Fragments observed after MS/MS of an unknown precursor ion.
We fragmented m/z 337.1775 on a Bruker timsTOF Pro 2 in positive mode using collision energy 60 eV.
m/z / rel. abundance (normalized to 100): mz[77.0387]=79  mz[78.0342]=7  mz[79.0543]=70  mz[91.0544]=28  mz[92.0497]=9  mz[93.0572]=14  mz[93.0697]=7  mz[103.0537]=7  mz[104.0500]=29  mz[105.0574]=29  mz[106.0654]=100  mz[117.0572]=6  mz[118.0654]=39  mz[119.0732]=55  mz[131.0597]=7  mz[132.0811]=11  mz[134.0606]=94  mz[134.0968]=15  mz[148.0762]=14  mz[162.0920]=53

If [M+H]+ is correct, the neutral compound is 337.1775 - 1.0073 = 336.1702 Da.
formula_candidates=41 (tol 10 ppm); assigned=C18H20N6O; error=+1.1 ppm; rdbe=12
Main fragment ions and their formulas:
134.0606 C8H8NO+, loss of C10H13N5
119.0732 C8H9N+, loss of C10H12N5O
106.0654 C7H8N+, loss of C11H13N5O
79.0543 C6H7+, loss of C12H14N6O
77.0387 C6H5+, loss of C12H16N6O; phenyl
Structural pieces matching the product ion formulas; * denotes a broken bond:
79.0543 *c1ccc(*)cc1
77.0387 *c1ccc(*)cc1
Identified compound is 4-[ethyl(methyl)amino]-N-[2-methyl-5-(1H-1,2,3,4-tetrazol-1-yl)phenyl]benzamide; C18H20N6O; CCN(C)c1ccc(C(=O)Nc2cc(-n3cnnn3)ccc2C)cc1
